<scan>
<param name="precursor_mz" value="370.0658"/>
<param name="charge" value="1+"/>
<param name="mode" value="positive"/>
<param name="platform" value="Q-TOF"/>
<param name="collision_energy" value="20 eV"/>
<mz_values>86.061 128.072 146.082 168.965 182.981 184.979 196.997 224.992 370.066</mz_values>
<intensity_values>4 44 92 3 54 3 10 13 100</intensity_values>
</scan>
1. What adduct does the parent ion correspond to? [M+H]+
2. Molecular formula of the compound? C16H20BrNO4
3. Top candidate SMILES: CC(CC(=O)N1CCOC(CC(=O)O)C1)c1ccccc1Br
